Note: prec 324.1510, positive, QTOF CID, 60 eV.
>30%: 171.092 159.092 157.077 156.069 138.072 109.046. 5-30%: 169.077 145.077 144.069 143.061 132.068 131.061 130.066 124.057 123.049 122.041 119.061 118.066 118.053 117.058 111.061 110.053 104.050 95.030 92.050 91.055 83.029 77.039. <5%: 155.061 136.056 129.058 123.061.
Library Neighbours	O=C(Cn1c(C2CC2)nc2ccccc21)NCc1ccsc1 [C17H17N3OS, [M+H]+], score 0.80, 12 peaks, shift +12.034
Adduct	[M+H]+
Neutral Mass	323.1434
Formula	C19H18FN3O
Diagnostic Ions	109.046 = fluorobenzyl; 77.039 = phenyl
Smiles	Cc1c(F)cccc1NC(=O)Cn1c(C2CC2)nc2ccccc21
